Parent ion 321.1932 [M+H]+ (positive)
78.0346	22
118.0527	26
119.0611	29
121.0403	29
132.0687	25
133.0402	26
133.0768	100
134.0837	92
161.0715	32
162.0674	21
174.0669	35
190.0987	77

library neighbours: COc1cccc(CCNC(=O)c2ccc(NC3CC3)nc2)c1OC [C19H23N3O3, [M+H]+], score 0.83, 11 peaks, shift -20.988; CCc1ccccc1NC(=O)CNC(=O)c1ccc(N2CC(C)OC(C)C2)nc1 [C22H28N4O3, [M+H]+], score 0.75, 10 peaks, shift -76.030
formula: C16H24N4O3
fragments: 190.0987 C10H12N3O+, 174.0669 C9H8N3O+, 161.0715 C9H9N2O+, 134.0837 C8H10N2+, 133.0768 C8H9N2+
smiles: C(=O)(NCC(=O)NCC)c1ccc(N2CC(C)OC(C)C2)nc1
name: 2-{[6-(2,6-dimethylmorpholin-4-yl)pyridin-3-yl]formamido}-N-ethylacetamide
instrument: Bruker timsTOF Pro 2
collision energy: 60 eV
ccs: 187.5
